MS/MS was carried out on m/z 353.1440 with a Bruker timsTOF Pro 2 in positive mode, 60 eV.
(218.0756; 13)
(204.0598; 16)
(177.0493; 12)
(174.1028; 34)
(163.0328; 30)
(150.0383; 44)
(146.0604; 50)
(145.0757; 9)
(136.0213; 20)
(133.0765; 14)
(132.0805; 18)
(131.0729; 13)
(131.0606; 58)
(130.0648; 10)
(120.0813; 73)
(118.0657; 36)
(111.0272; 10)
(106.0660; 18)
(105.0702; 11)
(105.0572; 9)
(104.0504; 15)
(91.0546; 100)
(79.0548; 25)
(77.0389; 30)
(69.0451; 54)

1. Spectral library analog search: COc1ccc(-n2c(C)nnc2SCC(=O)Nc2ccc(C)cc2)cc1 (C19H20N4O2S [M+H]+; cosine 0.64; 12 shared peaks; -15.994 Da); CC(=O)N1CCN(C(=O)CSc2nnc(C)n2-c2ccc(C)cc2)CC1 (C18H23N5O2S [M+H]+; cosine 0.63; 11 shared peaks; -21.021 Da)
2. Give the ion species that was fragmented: [M+H]+
3. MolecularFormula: C19H20N4OS
4. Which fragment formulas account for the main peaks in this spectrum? 150.0383 C8H8NS+, 146.0604 C9H8NO+, 120.0813 C8H10N+, 118.0657 C8H8N+, 91.0546 C7H7+
5. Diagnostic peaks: 77.0389 = phenyl
6. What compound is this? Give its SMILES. Cc1cccc(-n2c(C)nnc2SCC(=O)N(C)c2ccccc2)c1
7. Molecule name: N-methyl-2-{[5-methyl-4-(3-methylphenyl)-4H-1,2,4-triazol-3-yl]sulfanyl}-N-phenylacetamide
